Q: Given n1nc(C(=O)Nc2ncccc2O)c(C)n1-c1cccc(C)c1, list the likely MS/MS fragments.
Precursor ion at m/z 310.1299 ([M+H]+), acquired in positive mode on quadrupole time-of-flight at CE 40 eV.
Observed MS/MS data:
   peak_mz         RA      label
   91.0548         63      C7H7+
   94.0293         30    C5H4NO+
  121.0403         32   C6H5N2O+
  132.0816         95
  144.0818        100
  147.0566         27
  172.0880         52  C10H10N3+
  175.0511         51
Ion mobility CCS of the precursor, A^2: 177.5
